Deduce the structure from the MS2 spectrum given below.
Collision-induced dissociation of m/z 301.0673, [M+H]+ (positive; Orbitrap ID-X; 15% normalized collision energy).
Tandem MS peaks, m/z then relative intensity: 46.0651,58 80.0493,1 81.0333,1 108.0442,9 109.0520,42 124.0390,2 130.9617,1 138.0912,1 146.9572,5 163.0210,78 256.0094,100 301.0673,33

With [M+H]+ as the ion type, we get M = 301.0673 - 1.0073 = 300.0600.
The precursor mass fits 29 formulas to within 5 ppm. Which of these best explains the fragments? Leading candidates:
C12H16N2O3S2 -0.7 ppm, 98%
C10H10F2N6OS -1.5 ppm, 97%
C10H16ClF2N2O2P -1.9 ppm, 73%
C12H8N6O4 -2.3 ppm, 98%
Both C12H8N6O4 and C12H16N2O3S2 rationalize the MS/MS pattern to the same extent, and the correct formula is C12H16N2O3S2 (-0.7 ppm, RDBE 6).
What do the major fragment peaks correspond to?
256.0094 C10H10NO3S2+, loss of dimethylamine or ethylamine (C2H7N)
146.9572 C4H3O2S2+, loss of C8H14N2O
109.0520 C6H7NO+, loss of C6H10NO2S2
108.0442 C6H6NO+, loss of C6H11NO2S2
46.0651 C2H8N+, loss of C10H9NO3S2
So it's CN(C)C(CNS(=O)(=O)c1cccs1)c1ccco1, which fits C12H16N2O3S2.
